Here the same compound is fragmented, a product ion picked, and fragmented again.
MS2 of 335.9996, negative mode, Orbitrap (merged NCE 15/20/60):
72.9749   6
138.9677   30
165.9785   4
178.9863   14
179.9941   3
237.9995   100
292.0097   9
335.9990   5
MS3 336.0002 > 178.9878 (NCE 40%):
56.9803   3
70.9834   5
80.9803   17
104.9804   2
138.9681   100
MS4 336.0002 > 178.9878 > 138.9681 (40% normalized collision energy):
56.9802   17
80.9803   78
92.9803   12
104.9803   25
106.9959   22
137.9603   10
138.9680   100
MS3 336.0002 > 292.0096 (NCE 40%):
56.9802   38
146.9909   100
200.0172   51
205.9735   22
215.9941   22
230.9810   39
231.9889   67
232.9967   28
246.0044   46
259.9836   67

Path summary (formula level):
C14H10NO5S2- -(C6H5O5)-> C8H5NS2- -(C2H2N)-> C6H3S2-
C14H10NO5S2- -(CO2)-> C13H10NO3S2-
Adduct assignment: [M-H]-
Neutral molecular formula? C14H11NO5S2
Is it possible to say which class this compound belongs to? Organoheterocyclic compounds / Bi- and oligothiophenes
Please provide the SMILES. COC(=O)c1sc(-c2cccs2)cc1NC(=O)C=CC(=O)O
